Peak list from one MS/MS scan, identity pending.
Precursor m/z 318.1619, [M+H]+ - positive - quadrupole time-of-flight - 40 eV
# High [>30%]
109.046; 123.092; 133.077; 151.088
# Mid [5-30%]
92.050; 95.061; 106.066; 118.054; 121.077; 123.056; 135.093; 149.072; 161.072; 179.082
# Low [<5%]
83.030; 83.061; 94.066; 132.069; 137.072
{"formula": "C17H20FN3O2", "groups": "amide; benzene ring; pyrazole; aryl fluoride", "smiles": "n1(C)cc(C(=O)N(C)Cc2cccc(F)c2)c(C2CCOC2)n1"}
